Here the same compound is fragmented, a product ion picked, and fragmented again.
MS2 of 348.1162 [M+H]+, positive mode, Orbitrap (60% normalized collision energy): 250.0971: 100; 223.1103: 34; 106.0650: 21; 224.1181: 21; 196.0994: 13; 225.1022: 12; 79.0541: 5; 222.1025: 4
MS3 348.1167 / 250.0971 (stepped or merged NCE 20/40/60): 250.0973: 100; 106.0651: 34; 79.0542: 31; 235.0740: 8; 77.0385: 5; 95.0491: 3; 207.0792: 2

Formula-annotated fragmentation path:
C20H18N3OS+, minus C5H6S gives C15H12N3O+
- Assigned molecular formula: C20H17N3OS
- Identify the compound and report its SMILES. C(C(=O)Nc1ccc(-c2nc3ccc(C)cc3[nH]2)cc1)c1cccs1
